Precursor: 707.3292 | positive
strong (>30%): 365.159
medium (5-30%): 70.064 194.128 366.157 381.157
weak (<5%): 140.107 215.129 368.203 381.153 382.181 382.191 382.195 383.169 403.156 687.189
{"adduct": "[2M+Na]+", "formula": "C18H22N4O3", "groups": "amide; lactam; benzene ring; pyrimidine", "smiles": "CC(C)N1CC(C(=O)N(C)Cc2nc3ccccc3c(=O)[nH]2)CC1=O", "instrument": "Bruker timsTOF Pro 2", "collision_energy": "20/40/60 eV combined"}
